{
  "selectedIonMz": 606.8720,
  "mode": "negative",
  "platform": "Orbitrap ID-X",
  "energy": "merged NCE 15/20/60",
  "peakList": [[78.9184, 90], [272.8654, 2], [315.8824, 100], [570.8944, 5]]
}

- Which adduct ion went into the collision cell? [M+Cl]-
- Elemental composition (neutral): C16H8Br2F6N6O
- Which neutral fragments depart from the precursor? ClH (hydrogen chloride) to 570.8944
- Rings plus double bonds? 12
- Name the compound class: Azoles / Tetrazoles
- Candidate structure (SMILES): O=C(Nc1cc(C(F)(F)F)cc(C(F)(F)F)c1)Nc1c(Br)cc(Br)cc1-c1nn[nH]n1
